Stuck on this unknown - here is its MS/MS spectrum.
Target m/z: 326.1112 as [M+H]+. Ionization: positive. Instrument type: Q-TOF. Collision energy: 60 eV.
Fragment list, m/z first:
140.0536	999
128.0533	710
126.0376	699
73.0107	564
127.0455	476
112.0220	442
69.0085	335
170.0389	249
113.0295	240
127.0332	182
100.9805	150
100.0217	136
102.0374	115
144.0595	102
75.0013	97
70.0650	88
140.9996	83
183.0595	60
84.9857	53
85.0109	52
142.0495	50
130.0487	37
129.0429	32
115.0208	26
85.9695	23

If [M+H]+ is correct, the neutral compound is 326.1112 - 1.0073 = 325.1039 Da.
Neutral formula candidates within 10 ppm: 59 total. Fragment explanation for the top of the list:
C10H20FN5O2S2 -1.0 ppm, 99%
C13H19N5OS2 +2.5 ppm, 98%
C9H19N5O6S -5.2 ppm, 100%
C10H17F2N5O3S +5.9 ppm, 100%
Candidates C13H19N5OS2 and C9H19N5O6S share identical fragment coverage; final call C13H19N5OS2 (+2.5 ppm, RDBE 7).
My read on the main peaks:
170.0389 C6H8N3OS+, loss of C7H12N2S
140.0536 C7H10NS+, loss of C6H10N4OS
128.0533 C6H10NS+, loss of C7H10N4OS
127.0455 C6H9NS+, loss of C7H11N4OS
126.0376 C6H8NS+, loss of C7H12N4OS
112.0220 C5H6NS+, loss of C8H14N4OS
69.0085 C2HN2O+, loss of C11H19N3S2
Solution: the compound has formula C13H19N5OS2 and SMILES CCCc1nnc(NC(=O)NCC(C)c2ncc(C)s2)s1.
